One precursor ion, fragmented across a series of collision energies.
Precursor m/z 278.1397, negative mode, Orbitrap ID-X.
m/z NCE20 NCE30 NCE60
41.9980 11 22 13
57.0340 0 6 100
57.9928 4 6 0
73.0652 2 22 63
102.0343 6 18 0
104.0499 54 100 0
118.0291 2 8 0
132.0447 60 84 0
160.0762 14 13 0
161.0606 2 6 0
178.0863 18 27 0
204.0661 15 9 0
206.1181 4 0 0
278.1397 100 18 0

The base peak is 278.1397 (C15H20NO4-) when the collision energy is low and 57.0340 (C3H5O-) when it is high.
1. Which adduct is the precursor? [M-H]-
2. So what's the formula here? C15H21NO4
3. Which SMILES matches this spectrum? CC(C)(C)OC(=O)N(CCC(=O)O)Cc1ccccc1
